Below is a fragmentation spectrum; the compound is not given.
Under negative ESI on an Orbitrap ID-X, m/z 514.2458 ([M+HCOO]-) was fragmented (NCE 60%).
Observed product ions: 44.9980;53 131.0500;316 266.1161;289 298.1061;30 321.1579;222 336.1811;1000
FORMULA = C28H31N5O2
SMILES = CC1(C)C(=O)N(C2CCc3c(O)cccc32)c2nc(Nc3cccc(CN4CCCC4)c3)ncc21
